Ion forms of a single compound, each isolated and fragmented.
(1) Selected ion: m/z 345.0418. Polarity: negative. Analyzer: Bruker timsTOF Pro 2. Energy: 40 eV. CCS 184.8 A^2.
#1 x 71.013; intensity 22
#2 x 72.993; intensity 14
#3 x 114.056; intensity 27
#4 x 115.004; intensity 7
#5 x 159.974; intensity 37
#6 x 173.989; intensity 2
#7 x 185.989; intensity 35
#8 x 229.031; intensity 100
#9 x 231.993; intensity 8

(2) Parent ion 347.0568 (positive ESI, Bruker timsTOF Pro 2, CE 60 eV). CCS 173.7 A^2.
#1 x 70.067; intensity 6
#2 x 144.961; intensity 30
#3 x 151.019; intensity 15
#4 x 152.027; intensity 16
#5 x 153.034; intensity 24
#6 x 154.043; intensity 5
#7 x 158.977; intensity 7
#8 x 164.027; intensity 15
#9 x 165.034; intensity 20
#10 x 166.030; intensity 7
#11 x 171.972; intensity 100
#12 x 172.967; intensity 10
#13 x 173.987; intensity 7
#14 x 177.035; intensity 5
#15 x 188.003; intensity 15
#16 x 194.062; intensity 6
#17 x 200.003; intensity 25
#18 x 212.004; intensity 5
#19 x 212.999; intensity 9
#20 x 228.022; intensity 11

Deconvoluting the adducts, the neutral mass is 346.0491 from 345.0418 as [M-H]-; 346.0495 from 347.0568 as [M+H]+.
Q: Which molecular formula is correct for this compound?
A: C14H16Cl2N2O4
Q: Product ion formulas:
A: from the [M-H]- precursor, 229.031 C10H11Cl2N2-; 185.989 C8H6Cl2N-; 159.974 C6H4Cl2N-; 114.056 C5H8NO2-; 71.013 C3H3O2-
Q: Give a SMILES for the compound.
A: O=C(O)COCC(=O)N1CCN(c2ccc(Cl)c(Cl)c2)CC1
